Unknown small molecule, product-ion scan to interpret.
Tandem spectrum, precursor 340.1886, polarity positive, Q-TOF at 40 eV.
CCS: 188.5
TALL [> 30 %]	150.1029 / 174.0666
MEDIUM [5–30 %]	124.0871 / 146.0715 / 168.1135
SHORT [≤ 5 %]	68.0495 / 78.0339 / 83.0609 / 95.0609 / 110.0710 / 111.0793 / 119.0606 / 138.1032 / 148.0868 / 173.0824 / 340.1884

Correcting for [M+H]+, the parent compound comes out at 340.1886 - 1.0073 = 339.1813 Da.
34 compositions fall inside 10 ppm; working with C17H21N7O (+1.7 ppm; RDBE 11).
Can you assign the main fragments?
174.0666 C9H8N3O+, loss of C8H14N4
173.0824 C9H9N4+, loss of C8H13N3O
150.1029 C8H12N3+, loss of C9H10N4O
146.0715 C8H8N3+, loss of C9H14N4O
124.0871 C6H10N3+, loss of C11H12N4O
Assign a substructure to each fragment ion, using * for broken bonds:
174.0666 *C(=O)c1cnc2c(c1)c(C)nn2C
150.1029 *C1CCc2nnc(CC)n2C1
146.0715 *c1cnc2c(c1)c(C)nn2C
Verdict: CCc1nnc2n1CC(NC(=O)c1cnc3c(c1)c(C)nn3C)CC2 (formula C17H21N7O).
